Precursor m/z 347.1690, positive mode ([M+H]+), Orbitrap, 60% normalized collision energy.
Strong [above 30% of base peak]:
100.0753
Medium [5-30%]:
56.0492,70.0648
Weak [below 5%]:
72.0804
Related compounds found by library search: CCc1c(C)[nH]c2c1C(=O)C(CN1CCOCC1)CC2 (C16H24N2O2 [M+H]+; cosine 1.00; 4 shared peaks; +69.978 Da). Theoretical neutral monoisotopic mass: 346.1617. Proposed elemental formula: C15H21F3N4O2. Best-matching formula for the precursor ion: C15H22F3N4O2+. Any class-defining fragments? 100.0753 = methylene-morpholinium. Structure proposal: O=C(CN1CCOCC1)N1CCC(n2ccc(C(F)(F)F)n2)CC1.
